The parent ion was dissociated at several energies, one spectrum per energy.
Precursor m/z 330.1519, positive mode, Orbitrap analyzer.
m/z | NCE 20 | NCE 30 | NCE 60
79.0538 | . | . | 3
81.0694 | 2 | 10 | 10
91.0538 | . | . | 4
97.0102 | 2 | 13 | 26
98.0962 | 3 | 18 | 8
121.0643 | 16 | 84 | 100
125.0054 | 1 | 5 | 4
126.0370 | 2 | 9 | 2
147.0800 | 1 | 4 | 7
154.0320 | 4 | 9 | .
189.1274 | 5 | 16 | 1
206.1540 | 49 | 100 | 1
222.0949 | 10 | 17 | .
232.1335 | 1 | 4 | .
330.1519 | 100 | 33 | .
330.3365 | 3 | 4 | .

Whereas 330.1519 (C19H24NO2S+) is the most intense fragment under gentle conditions, 121.0643 (C8H9O+) prevails under harsh ones.
1. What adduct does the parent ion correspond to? [M+H]+
2. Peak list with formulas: 222.0949 C12H16NOS+, 206.1540 C13H20NO+, 189.1274 C13H17O+, 121.0643 C8H9O+, 98.0962 C6H12N+, 97.0102 C5H5S+, 81.0694 C6H9+
3. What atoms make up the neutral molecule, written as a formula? C19H23NO2S
4. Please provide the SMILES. COc1ccc(C2CCCCN(C(=O)Cc3ccsc3)C2)cc1
